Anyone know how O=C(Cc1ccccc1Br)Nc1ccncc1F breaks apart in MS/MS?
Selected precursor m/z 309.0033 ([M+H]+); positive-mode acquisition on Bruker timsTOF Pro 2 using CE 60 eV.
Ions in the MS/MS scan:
mz,intensity,formula
86.0406,3,
89.0390,6,C7H5+
90.0466,9,C7H6+
93.0449,3,C5H5N2+
96.0248,8,C5H3FN+
113.0514,100,C5H6FN2+
168.9657,21,
Collision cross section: 158.8
